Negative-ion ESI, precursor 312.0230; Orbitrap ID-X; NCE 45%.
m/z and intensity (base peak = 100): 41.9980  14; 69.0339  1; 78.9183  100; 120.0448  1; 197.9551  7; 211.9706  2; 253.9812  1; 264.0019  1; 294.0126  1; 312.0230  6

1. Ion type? [M-H]-
2. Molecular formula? C13H16BrNO3
3. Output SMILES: O=C(NCC1(O)CCOCC1)c1cccc(Br)c1
